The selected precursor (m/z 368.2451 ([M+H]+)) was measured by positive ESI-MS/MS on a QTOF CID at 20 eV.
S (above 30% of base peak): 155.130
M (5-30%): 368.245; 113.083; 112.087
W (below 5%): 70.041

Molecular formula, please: C21H29N5O. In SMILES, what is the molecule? C(=O)(NC1C2CCC1Cc1ccccc1C2)N(C)Cc1nncn1C(C)C.
